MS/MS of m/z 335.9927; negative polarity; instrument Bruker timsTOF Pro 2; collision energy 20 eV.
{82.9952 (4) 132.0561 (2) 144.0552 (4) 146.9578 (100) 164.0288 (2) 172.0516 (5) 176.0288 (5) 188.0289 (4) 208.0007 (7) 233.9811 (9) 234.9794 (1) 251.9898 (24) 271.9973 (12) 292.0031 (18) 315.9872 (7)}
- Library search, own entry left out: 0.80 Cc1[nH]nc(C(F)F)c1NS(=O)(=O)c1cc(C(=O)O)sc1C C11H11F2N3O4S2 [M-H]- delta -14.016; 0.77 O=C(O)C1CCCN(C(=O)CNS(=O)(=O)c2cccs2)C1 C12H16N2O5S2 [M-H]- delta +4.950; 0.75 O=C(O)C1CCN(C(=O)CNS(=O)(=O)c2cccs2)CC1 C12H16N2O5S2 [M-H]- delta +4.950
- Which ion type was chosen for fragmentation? [M-H]-
- Monoisotopic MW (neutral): 337.0003
- Which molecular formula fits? C10H9F2N3O4S2
- Loss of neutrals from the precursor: FH (hydrogen fluoride) to 315.9872, CO2 (carbon dioxide) to 292.0031
- Canonical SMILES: Cc1[nH]nc(C(F)F)c1NS(=O)(=O)c1csc(C(=O)O)c1
